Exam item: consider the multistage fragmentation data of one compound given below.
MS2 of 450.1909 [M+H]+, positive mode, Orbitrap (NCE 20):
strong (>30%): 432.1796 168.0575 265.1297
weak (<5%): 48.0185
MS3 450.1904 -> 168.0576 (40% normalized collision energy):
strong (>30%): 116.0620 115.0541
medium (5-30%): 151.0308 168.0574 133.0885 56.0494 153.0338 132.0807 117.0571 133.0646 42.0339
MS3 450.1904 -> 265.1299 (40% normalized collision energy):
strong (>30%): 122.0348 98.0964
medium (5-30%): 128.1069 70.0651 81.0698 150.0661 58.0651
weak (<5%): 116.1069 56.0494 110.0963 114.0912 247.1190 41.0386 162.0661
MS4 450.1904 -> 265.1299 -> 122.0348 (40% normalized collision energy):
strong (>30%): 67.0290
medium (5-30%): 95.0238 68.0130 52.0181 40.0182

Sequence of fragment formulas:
C21H29ClN5O4+ -(C12H18N4O4)-> C9H11ClN+
C21H29ClN5O4+ -(C9H12ClNO)-> C12H17N4O3+ -(C7H13NO2)-> C5H4N3O+
1. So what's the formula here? C21H28ClN5O4
2. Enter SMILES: CC1CN(C(=O)Cn2cc(NC(=O)NCC(C)(O)c3cccc(Cl)c3)cn2)CC(C)O1
